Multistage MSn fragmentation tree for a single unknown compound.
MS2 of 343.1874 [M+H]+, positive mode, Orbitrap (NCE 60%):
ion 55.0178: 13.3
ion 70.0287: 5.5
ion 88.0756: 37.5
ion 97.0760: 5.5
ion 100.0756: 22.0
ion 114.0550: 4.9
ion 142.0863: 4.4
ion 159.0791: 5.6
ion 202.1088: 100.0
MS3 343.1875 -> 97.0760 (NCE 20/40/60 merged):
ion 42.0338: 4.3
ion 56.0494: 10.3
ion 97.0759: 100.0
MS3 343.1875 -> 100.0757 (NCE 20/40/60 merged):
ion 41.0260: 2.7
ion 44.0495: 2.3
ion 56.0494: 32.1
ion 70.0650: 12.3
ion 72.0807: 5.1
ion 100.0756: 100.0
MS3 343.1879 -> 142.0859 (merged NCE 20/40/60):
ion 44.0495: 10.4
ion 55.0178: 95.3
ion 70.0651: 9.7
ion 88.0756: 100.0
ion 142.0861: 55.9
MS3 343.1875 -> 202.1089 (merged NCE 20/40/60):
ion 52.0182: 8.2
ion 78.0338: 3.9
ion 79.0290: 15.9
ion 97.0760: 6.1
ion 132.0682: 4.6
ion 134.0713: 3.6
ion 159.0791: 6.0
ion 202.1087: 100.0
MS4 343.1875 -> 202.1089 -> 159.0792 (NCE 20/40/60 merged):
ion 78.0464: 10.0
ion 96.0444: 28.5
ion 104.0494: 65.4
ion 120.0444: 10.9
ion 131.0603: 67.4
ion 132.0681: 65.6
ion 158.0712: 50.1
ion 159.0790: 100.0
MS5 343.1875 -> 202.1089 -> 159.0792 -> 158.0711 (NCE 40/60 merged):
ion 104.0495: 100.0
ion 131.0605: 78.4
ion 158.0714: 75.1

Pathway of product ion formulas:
C17H23N6O2+ -(C12H14N4O2)-> C5H9N2+
C17H23N6O2+ -(C12H13N5O)-> C5H10NO+
C17H23N6O2+ -(C10H11N5)-> C7H12NO2+
C17H23N6O2+ -(C7H11NO2)-> C10H12N5+ -(CH3N2)-> C9H9N3+ -(H)-> C9H8N3+
{"formula": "C17H22N6O2", "smiles": "Cc1cc(C)n(-c2cc(N3CC(C(=O)N4CCOCC4)C3)ncn2)n1"}
